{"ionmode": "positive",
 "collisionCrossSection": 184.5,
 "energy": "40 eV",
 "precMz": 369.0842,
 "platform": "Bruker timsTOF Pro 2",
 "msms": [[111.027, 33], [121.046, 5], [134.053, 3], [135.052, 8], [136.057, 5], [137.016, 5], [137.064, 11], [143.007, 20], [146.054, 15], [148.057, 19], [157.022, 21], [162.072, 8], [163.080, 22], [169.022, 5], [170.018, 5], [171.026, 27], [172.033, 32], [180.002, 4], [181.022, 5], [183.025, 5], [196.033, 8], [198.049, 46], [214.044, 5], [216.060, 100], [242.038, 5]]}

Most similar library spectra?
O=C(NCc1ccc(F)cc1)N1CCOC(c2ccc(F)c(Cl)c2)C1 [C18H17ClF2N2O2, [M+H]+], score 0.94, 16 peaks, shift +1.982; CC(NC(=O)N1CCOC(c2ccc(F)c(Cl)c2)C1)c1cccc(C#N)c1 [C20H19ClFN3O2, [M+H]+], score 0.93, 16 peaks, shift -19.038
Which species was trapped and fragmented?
[M+H]+
MONOISOTOPIC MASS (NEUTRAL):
368.0762
Possible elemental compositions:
C18H16N4OS2 (+1.0 ppm), C17H18ClFN2O2S (+2.1 ppm), C11H23Cl2FN2O4S (+8.0 ppm), C22H18ClFS (-8.8 ppm), C10H17N4O9P (+9.8 ppm); 155 CHNOPSFCl formulas within 10 ppm
Based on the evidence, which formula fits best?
C17H18ClFN2O2S
Top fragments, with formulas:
216.060 C10H12ClFNO+, 198.049 C10H10ClFN+, 172.033 C8H8ClFN+, 157.022 C8H7ClF+, 148.057 C9H7FN+
What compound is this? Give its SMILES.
O=C(NCCc1cccs1)N1CCOC(c2ccc(F)c(Cl)c2)C1
